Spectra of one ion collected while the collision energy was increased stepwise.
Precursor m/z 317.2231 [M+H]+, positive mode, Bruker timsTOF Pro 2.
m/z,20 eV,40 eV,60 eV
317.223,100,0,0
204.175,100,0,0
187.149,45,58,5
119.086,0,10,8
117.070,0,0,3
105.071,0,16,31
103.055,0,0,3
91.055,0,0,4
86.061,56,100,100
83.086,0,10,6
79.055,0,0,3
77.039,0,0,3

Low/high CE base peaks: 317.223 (C19H29N2O2+) / 86.061 (C4H8NO+).
Question: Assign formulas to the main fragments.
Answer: 204.175 C14H22N+; 187.149 C14H19+; 119.086 C9H11+; 105.071 C8H9+; 86.061 C4H8NO+
Question: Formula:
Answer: C19H28N2O2
Question: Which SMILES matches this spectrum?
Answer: C1(C(=O)NCCc2ccc(C3CCCCC3)cc2)COCCN1
